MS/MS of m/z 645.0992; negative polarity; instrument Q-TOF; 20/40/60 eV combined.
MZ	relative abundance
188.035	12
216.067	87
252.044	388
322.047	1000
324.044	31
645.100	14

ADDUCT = [2M-H]-
NEUTRAL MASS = 323.0536
FORMULA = C13H13ClF3NO3
SMILES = O=C(c1cc(O)ccc1Cl)N1CCCC(O)(C(F)(F)F)C1
